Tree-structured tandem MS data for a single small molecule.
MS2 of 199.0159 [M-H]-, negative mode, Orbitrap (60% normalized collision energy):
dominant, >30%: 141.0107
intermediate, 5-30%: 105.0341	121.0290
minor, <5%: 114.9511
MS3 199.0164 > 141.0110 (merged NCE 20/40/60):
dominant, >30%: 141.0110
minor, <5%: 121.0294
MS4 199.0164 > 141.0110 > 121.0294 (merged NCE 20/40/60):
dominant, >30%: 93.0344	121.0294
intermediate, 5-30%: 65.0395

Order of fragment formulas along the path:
C9H8ClO3- -(C2H2O2)-> C7H6ClO-
1. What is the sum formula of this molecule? C9H9ClO3
2. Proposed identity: MCPA
3. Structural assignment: Cc1cc(Cl)ccc1OCC(=O)O
